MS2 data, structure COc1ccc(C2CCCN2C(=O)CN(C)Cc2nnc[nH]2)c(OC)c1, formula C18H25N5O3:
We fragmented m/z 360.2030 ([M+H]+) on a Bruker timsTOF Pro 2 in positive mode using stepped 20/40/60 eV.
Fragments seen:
# Dominant [30-100%]
125.083 360.204
# Intermediate [5-30%]
82.041 208.134
# Minor [0-5%]
151.076 191.108 291.171
CCS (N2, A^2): 184.9
